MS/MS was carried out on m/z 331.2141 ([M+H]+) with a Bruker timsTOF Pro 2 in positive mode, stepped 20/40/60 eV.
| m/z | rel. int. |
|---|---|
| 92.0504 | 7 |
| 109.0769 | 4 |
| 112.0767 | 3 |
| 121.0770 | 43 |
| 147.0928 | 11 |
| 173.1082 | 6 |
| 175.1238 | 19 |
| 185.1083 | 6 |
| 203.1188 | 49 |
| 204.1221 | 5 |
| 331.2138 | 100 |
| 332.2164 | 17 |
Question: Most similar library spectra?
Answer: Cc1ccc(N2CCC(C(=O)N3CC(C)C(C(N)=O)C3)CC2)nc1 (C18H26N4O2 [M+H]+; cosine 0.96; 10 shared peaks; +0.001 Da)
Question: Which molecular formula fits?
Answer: C18H26N4O2
Question: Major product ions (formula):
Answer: 203.1188 C12H15N2O+, 175.1238 C11H15N2+, 121.0770 C7H9N2+
Question: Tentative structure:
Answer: Cc1ccc(N2CCC(C(=O)NCCNC(=O)C3CC3)CC2)nc1
